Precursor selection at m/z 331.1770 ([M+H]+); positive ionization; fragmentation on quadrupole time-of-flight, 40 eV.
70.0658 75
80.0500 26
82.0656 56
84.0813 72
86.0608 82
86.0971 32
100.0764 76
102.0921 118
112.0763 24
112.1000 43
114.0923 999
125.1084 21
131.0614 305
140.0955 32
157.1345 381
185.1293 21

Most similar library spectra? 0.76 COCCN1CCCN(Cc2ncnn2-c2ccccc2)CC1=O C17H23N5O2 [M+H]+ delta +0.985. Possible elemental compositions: C17H22N4O3 (+1.6 ppm), C14H28F2O4S (+6.3 ppm), C12H28FN2O5P (-6.9 ppm); 39 CHNOPSFCl formulas within 10 ppm. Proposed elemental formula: C17H22N4O3. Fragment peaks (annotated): 157.1345 C8H17N2O+; 131.0614 C8H7N2+; 114.0923 C6H12NO+; 102.0921 C5H12NO+; 100.0764 C5H10NO+; 86.0608 C4H8NO+; 84.0813 C5H10N+; 70.0658 C4H8N+. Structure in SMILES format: COCCN1CCCN(Cc2nc(-c3ccccc3)no2)CC1=O.
